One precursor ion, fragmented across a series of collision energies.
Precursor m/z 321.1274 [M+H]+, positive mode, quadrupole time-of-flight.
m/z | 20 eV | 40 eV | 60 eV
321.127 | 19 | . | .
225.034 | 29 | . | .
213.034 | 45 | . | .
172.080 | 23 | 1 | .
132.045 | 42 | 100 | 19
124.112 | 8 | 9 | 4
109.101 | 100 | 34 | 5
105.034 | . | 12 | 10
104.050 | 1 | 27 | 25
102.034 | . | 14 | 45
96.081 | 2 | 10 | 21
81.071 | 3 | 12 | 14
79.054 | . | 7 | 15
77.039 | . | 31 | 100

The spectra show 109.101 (C8H13+) as the strongest signal at low energy, with 77.039 (C6H5+) taking its place at high energy.
Fragments: 225.034 C9H9N2O3S+; 172.080 C8H14NOS+; 132.045 C8H6NO+; 109.101 C8H13+; 104.050 C7H6N+; 102.034 C7H4N+; 96.081 C6H10N+; 81.071 C6H9+
Formula: C16H20N2O3S
Smiles: C1(C2CCC2)CCCN1S(=O)(=O)Cc1noc2ccccc12
